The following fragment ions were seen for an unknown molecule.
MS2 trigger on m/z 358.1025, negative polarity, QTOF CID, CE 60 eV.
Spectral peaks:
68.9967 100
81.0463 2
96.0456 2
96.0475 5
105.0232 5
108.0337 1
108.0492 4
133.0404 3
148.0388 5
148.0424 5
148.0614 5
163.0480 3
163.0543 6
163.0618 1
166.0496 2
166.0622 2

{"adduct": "[M-H]-", "fragments": "148.0388 C6H5F3N-; 133.0404 C7H5N2O-; 68.9967 CF3-", "formula": "C15H16F3N3O4", "rdbe": "8", "groups": "alcohol; urea; piperidine; furan; trifluoromethyl", "smiles": "N(C(=O)N1CCC(O)(C(F)(F)F)CC1)c1cc(-c2ccoc2C)on1"}
